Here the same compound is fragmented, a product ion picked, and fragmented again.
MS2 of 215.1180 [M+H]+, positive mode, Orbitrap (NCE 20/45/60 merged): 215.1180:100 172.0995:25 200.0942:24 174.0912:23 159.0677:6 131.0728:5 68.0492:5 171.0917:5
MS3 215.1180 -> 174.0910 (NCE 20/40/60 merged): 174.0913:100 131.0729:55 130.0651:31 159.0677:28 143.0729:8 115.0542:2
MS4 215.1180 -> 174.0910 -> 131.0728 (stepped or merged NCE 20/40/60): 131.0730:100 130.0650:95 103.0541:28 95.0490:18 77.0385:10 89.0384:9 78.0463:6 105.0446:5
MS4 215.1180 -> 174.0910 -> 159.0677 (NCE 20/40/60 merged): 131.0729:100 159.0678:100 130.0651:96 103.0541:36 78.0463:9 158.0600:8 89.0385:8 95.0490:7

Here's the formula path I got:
C13H15N2O+ -(C2H3N)-> C11H12NO+ -(C2H3O)-> C9H9N+
C13H15N2O+ -(C2H3N)-> C11H12NO+ -(CH3)-> C10H9NO+
Neutral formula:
C13H14N2O
Class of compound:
Alkaloids and derivatives > Harmala alkaloids
Best-matching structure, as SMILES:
COc1ccc2c3c([nH]c2c1)C(C)=NCC3
Known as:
harmaline
